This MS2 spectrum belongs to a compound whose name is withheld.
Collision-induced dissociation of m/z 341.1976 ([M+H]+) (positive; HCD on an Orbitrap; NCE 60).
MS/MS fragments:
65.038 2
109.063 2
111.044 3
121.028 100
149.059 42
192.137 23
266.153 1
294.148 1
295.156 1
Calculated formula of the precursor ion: C19H25N4O2+
Which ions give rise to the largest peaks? 192.137 C10H16N4+; 149.059 C9H9O2+; 121.028 C7H5O2+
What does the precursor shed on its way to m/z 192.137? C9H9O2
Which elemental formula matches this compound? C19H24N4O2
Please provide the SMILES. CCOc1ccc(C(=O)NCc2ccnc(N3CCCCC3)n2)cc1
